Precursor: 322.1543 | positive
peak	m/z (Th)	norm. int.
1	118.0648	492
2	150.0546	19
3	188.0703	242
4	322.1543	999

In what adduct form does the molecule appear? [M+H]+. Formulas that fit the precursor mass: C9H17F2N9O2 (-0.9 ppm), C19H19N3O2 (-2.2 ppm), C10H21FN7O2P (-2.5 ppm), C11H21ClFN7O (-3.1 ppm), C12H19N9S (-4.3 ppm); 16 CHNOPSFCl formulas within 5 ppm. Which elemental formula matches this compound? C19H19N3O2. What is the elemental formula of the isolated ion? C19H20N3O2+. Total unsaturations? 12. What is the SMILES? c1ccc(C(=O)NN=C(C)c2ccccc2)cc1N1CCCC1=O. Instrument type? Orbitrap ID-X. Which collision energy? 20% (normalized).
